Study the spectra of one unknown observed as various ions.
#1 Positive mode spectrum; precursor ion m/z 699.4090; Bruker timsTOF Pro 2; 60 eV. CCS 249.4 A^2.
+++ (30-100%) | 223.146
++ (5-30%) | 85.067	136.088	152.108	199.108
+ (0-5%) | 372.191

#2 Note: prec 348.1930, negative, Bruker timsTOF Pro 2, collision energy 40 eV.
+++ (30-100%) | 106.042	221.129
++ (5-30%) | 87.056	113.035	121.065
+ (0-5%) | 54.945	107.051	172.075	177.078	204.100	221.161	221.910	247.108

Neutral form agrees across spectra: 349.2009 from 699.4090 as [2M+H]+; 349.2003 from 348.1930 as [M-H]-.
FORMULA: C18H27N3O4
FRAGMENTS: from the [M-H]- precursor, 247.108 C13H15N2O3-; 221.129 C12H17N2O2-; 121.065 C8H9O-; 113.035 C4H5N2O2-; 87.056 C3H7N2O-
NAME: (2S)-N-[2-(4-methoxyphenyl)ethyl]-2-({[(oxolan-2-yl)methyl]carbamoyl}amino)propanamide
SMILES: O=C(NCCc1ccc(OC)cc1)C(C)NC(=O)NCC1CCCO1
